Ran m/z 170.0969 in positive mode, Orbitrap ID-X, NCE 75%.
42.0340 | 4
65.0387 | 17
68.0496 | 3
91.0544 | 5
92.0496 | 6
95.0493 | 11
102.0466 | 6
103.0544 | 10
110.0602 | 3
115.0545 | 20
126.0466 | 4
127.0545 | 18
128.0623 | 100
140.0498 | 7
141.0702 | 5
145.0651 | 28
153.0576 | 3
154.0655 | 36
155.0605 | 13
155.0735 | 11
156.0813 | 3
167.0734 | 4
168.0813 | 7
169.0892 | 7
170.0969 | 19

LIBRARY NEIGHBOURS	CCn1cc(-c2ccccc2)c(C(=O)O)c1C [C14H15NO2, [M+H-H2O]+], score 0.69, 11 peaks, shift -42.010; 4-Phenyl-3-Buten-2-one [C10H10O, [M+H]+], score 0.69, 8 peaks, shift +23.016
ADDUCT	[M]+
FORMULA	C12H12N+
PRECURSOR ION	C12H12N+
FRAGMENTS	169.0892 C12H11N+; 155.0735 C11H9N+; 154.0655 C11H8N+; 153.0576 C11H7N+; 92.0496 C6H6N+
CLASS	Organoheterocyclic compounds > Pyridines and derivatives > Phenylpyridines
SMILES	C[n+]1ccc(-c2ccccc2)cc1
NAME	Cyperquat
